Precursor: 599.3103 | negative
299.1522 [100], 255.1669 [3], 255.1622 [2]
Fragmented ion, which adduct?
[2M-H]-
Elemental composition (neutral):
C16H20N4O2
What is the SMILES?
CC1CCCN(Cc2cn(CC(=O)O)nn2)c2ccccc21
Which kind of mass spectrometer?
Bruker timsTOF Pro 2
Which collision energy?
20 eV
CCS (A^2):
243.1
